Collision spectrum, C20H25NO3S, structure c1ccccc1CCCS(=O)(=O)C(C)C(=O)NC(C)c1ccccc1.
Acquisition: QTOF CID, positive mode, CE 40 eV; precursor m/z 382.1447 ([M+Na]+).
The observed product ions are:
382.1429 (23, C20H25NNaO3S+), 199.0972 (100, C11H14NNaO+), 198.0901 (9, C11H13NNaO+), 144.0786 (4, C8H11NNa+), 142.0636 (43, C8H9NNa+), 95.0344 (23, C3H6NNaO+)
